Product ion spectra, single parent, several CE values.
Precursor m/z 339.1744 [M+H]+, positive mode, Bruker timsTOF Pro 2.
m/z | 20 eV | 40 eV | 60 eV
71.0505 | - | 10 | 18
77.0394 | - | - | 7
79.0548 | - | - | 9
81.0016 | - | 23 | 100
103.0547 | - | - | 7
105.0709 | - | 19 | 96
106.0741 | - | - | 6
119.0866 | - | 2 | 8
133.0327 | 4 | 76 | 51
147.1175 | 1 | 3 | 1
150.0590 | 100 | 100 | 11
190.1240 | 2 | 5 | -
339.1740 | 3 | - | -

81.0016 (CH5O2S+) becomes the base peak at high energy, while 150.0590 (C5H12NO2S+) holds that role at low energy.
Fragments: 150.0590 C5H12NO2S+; 133.0327 C5H9O2S+; 81.0016 CH5O2S+
Formula: C17H26N2O3S
Smiles: Cc1ccc(C(C)(C)CNC(=O)NCC2(S(C)(=O)=O)CC2)cc1
